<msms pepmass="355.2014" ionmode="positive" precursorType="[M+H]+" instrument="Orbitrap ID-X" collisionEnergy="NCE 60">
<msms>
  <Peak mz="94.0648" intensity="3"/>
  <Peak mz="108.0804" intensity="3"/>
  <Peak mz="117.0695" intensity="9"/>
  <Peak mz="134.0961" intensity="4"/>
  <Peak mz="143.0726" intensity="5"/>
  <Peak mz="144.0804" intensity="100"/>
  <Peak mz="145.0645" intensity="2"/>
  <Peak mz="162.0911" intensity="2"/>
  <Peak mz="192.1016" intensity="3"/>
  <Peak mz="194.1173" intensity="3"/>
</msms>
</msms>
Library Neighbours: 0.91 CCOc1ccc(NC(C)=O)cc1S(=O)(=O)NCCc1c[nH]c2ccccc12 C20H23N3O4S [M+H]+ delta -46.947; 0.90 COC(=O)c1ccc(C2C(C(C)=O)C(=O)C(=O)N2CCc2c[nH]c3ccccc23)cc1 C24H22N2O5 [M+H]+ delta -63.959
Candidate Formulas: C19H28F2N2S (0.0 ppm), C21H26N2O3 (-0.6 ppm), C13H30N4O5S (+1.2 ppm), C13H28ClFN6O2 (-1.4 ppm), C18H27FN2O4 (-3.8 ppm); 19 CHNOPSFCl formulas within 5 ppm
Formula: C21H26N2O3
Precursor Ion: C21H27N2O3+
Fragments: 144.0804 C10H10N+; 143.0726 C10H9N+; 134.0961 C9H12N+; 117.0695 C9H9+; 94.0648 C6H8N+
Rdbe: 10
Np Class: Alkaloids / Tryptophan alkaloids
Groups: ester; alcohol; methoxy; tertiary amine; benzene ring; indole; piperidine
Smiles: C12CC3C(CCC(O)C3C(=O)OC)CN1CCc1c2[nH]c2ccccc12
Reported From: Catharanthus roseus, Rauvolfia serpentina, Uncaria callophylla, Catharanthus lanceus and 34 more
